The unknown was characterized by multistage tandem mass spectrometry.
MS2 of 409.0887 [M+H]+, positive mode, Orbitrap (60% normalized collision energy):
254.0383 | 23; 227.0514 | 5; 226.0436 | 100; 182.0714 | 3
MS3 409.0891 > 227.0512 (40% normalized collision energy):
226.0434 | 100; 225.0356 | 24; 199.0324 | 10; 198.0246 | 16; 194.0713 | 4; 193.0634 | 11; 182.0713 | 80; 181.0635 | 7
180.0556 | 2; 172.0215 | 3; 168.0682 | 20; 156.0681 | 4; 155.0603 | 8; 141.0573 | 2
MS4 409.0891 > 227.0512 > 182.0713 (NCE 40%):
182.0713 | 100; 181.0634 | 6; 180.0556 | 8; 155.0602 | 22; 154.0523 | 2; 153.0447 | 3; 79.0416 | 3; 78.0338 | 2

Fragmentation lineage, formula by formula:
C21H18ClN4OS+ -(C9H9ClNO)-> C12H9N3S+ -(CHS)-> C11H8N3+
- Formula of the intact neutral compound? C21H17ClN4OS
- What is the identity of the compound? 3-amino-N-[2-(4-chlorophenyl)ethyl]-6-pyridin-4-ylthieno[2,3-b]pyridine-2-carboxamide
- Give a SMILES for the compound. c1cc(-c2ccncc2)nc2sc(C(=O)NCCc3ccc(Cl)cc3)c(N)c12
